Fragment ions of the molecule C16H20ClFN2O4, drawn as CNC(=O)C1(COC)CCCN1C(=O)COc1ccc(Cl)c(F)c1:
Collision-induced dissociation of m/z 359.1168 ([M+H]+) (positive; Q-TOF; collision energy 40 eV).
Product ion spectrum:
     peak_mz     Relative          ion
======================================
     96.0814           12      C6H10N+
     97.0891           37      C6H11N+
    112.0764           24     C6H10NO+
    114.0920          100     C6H12NO+
    124.0762           85     C7H10NO+
    127.0995           13     C7H13NO+
    128.9911           11     C6H3ClF+
    131.0063           18     C6H5ClF+
    155.0949           11    C8H13NO2+
    159.0016           84    C7H5ClFO+
    240.0594           16 C12H12ClFNO+
    272.0863           37 C13H16ClFNO2+
CCS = 175.2
